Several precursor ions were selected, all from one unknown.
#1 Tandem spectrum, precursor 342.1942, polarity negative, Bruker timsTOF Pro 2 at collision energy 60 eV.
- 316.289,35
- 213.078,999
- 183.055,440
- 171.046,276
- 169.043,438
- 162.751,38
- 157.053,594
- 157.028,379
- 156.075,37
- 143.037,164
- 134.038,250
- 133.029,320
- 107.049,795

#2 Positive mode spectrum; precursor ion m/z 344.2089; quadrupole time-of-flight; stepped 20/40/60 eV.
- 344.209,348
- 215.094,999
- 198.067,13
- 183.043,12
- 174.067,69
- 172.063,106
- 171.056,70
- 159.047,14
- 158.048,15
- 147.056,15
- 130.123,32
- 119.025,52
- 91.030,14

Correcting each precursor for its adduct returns 343.2015 from 342.1942 as [M-H]-, 343.2016 from 344.2089 as [M+H]+.
Determine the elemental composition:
C18H25N5O2
Main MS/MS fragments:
from the [M-H]- precursor, 213.078 C11H9N4O-, 183.055 C11H7N2O-, 107.049 C7H7O-
Inferred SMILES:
COCC1CCCN(C(=O)Nc2ccc(-n3nc(C)cc3C)nc2)C1
Proper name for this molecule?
N-[6-(3,5-dimethyl-1H-pyrazol-1-yl)pyridin-3-yl]-3-(methoxymethyl)piperidine-1-carboxamide
